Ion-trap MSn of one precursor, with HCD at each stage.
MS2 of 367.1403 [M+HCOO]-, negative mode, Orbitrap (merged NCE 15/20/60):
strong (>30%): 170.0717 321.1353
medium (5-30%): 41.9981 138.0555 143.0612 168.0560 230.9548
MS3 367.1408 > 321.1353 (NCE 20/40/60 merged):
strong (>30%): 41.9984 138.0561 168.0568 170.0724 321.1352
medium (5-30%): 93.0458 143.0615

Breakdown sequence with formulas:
C19H19N4O4- -(CH2O2)-> C18H17N4O2-
formula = C18H18N4O2
smiles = Cc1cc(C(=O)N2CCc3[nH]cnc3C2c2cccnc2)oc1C
